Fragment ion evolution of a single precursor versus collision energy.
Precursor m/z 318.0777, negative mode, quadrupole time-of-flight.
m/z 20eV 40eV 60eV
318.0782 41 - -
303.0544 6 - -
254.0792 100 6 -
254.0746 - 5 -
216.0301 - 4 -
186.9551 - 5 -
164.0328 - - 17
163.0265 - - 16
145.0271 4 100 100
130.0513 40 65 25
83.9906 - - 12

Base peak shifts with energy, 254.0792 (C13H11F3NO-) first, then 145.0271 (C7H4F3-) at the top of the ramp.
Q: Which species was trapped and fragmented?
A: [M-H]-
Q: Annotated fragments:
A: 254.0792 C13H11F3NO-; 145.0271 C7H4F3-
Q: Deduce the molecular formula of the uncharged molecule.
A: C14H16F3NO2S
Q: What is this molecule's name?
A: N-[(1-methanesulfinylcyclobutyl)methyl]-3-(trifluoromethyl)benzamide
Q: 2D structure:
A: c1cc(C(=O)NCC2(S(C)=O)CCC2)cc(C(F)(F)F)c1
